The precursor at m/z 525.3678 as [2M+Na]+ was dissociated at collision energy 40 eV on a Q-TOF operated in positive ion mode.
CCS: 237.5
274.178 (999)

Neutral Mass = 251.1885
Formula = C15H25NO2
Fragments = 274.178 C15H25NNaO2+
